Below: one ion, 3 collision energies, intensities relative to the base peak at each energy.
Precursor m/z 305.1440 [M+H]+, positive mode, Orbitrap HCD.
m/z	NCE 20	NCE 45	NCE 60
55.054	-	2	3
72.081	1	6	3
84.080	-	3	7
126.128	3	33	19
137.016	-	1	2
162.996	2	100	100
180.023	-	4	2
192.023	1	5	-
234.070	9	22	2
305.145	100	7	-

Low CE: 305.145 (C15H21N4OS+) most intense. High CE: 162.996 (C7H3N2OS+) most intense.
1. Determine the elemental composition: C15H20N4OS
2. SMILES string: O=C(NCCCCN1CCCC1)c1ccc2nsnc2c1
